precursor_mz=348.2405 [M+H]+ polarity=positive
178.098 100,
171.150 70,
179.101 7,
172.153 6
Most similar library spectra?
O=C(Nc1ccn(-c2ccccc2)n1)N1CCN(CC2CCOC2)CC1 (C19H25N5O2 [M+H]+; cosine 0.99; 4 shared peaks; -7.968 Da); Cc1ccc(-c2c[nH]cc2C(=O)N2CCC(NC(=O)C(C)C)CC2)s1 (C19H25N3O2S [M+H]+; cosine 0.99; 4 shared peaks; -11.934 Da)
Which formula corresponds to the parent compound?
C18H29N5O2
Label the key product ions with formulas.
178.098 C9H12N3O+, 171.150 C9H19N2O+
Functional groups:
tertiary amine, urea, piperazine, pyrimidine
Structure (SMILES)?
CC(C)(C)c1ncc(NC(=O)N2CCN(C3CCOCC3)CC2)cn1
MS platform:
Bruker timsTOF Pro 2
CE:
20 eV
Collision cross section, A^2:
201.0
